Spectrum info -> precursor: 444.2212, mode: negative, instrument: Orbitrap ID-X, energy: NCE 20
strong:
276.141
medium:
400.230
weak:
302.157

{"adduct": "[M-H]-", "formula": "C25H35NO4S", "fragments": "400.230 C24H34NO2S-; 276.141 C16H22NOS-", "class": "Thiophene carboxylic acids and derivatives", "smiles": "CC1CCC(C(=O)N(c2cc(C#CC(C)(C)C)sc2C(=O)O)C2CCC(O)CC2)CC1", "name": "Lomibuvir"}
